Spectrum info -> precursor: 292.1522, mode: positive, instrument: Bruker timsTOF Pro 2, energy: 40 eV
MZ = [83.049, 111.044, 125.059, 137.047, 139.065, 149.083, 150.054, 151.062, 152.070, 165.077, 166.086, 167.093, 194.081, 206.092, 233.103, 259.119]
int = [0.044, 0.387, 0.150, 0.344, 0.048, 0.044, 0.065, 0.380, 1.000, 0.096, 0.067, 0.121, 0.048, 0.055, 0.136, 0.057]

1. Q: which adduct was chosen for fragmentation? [M+H]+
2. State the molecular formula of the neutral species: C12H17N7O2
3. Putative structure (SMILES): COc1c(N)ncnc1N1CCOC(c2nc(C)n[nH]2)C1
4. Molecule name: 5-methoxy-6-[2-(3-methyl-1H-1,2,4-triazol-5-yl)morpholin-4-yl]pyrimidin-4-amine
